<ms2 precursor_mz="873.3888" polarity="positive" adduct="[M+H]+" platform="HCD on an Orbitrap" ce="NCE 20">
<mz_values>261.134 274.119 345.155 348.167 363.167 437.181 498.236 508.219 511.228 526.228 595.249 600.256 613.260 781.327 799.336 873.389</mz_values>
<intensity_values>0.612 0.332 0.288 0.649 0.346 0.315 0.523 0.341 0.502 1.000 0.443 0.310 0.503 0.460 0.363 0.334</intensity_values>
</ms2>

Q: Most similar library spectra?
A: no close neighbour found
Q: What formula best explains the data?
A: C42H52N10O11
Q: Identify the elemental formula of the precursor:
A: C42H53N10O11+
Q: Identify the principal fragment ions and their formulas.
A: 781.327 C35H45N10O11+; 508.219 C26H30N5O6+; 363.167 C17H23N4O5+; 348.167 C16H22N5O4+; 261.134 C13H17N4O2+
Q: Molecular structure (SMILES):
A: C(c1ccccc1)C(NC(=O)C(CO)NC(=O)C(C)NC(=O)CN)C(=O)NC(Cc1ccc(O)cc1)C(=O)NC(CO)C(=O)NC(Cc1c[nH]c2ccccc12)C(=O)NCC(N)=O
Q: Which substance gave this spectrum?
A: Leucokinin VIII
